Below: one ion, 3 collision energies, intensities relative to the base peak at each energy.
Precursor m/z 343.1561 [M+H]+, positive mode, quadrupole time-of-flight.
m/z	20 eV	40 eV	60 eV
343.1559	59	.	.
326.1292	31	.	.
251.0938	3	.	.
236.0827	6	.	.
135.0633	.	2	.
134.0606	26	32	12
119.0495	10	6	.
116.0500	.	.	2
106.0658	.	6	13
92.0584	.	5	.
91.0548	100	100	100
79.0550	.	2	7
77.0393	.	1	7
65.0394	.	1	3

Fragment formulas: 326.1292 C21H16N3O+; 134.0606 C8H8NO+; 119.0495 C8H7O+; 106.0658 C7H8N+; 91.0548 C7H7+
Molecular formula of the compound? C21H18N4O
Predicted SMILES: N#Cc1ccc(N(Cc2ccccc2)Cc2cccc(C(N)=O)c2)nc1
